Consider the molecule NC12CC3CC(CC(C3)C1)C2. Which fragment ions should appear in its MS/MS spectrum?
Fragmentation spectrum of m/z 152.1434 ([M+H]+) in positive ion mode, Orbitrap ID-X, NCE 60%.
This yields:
STRONG (above 30% of base peak): 135.117, 79.054, 93.070, 107.086
MEDIUM (5-30%): 81.070, 67.054, 91.054, 55.054, 77.039, 69.070
WEAK (below 5%): 105.070, 41.039, 53.039
